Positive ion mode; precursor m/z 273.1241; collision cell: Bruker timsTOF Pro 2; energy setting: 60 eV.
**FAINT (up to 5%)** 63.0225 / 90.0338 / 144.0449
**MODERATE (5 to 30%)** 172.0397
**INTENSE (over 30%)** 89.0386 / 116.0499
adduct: [M+H]+
precursor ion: C15H17N2O3+
formula: C15H16N2O3
smiles: c1ccc(C(=O)N2CCC2COC)c2nc(O)ccc12
